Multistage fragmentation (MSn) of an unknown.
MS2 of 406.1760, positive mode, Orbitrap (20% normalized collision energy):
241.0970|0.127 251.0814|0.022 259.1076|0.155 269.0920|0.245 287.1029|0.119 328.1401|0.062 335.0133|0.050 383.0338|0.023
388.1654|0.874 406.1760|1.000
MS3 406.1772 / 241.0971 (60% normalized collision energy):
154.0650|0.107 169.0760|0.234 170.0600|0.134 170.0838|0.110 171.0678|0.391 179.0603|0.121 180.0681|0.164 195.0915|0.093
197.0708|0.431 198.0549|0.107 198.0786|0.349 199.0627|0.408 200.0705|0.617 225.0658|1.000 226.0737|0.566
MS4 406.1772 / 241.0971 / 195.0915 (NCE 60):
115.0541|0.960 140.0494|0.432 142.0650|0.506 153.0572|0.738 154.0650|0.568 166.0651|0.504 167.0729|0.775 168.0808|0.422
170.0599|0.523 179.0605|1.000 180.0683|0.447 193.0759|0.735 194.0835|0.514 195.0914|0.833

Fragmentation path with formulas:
C23H24N3O4+, minus C9H11NO2 gives C14H13N2O2+, minus CH2O2 gives C13H11N2+
Q: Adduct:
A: [M+H]+
Q: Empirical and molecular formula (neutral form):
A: C23H23N3O4
Q: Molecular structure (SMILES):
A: COc1ccc(C)cc1NC(=O)c1ccc(C(=O)Nc2cc(C)ccc2OC)nc1
